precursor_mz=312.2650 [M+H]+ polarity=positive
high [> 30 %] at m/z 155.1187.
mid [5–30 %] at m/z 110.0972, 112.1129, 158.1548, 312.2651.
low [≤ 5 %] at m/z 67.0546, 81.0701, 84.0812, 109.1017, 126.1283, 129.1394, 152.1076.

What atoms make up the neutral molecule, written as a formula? C17H33N3O2. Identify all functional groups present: methoxy, tertiary amine, urea, piperidine. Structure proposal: COCCC1(CNC(=O)NCC2CCCN(C)C2)CCCC1. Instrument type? Bruker timsTOF Pro 2. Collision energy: 20/40/60 eV combined. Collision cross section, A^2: 179.0.
